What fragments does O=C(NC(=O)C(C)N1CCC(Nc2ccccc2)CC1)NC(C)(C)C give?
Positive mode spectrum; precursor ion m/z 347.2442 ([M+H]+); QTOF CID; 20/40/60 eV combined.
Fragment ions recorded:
strong (>30%): 274.1569 153.1031
medium (5-30%): 203.1552 181.0981 146.0971 110.0970 98.0971
CCS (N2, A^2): 193.9
